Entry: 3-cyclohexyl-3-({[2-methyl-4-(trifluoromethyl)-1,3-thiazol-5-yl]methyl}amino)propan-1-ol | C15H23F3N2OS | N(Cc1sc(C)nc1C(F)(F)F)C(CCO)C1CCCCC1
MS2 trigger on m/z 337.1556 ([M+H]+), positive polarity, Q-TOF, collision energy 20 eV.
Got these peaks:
81.071:14
95.086:4
123.117:14
180.009:26
197.036:52
337.156:100
